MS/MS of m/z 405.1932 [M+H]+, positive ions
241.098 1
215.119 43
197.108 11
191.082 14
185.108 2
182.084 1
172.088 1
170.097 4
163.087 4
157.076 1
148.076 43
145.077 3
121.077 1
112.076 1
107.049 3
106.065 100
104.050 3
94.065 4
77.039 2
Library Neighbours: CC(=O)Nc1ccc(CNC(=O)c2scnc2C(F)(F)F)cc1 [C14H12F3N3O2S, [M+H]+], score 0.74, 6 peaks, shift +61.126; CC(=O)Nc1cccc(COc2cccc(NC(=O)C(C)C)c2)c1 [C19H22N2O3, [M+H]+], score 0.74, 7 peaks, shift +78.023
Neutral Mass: 404.1848
Formula: C23H24N4O3
Groups: amide; benzene ring; pyrazole
Smiles: CC(=O)Nc1ccc(CNC(=O)C2CCOC2c2cnn(-c3ccccc3)c2)cc1
Instrument: Bruker timsTOF Pro 2
Collision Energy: 40 eV
Ccs: 192.2
